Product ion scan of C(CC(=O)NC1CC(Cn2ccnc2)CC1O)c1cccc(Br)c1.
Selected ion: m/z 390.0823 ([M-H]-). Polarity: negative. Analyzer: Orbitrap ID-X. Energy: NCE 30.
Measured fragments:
Big peaks (> 30 %): 67.030 78.918 344.091.
